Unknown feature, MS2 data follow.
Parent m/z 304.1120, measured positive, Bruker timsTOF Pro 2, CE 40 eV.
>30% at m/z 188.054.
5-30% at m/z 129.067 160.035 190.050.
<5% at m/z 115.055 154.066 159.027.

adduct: [M+H]+
formula: C15H17N3O2S
smiles: CCNC(=O)NC(=O)CNc1cccc(-c2ccsc2)c1
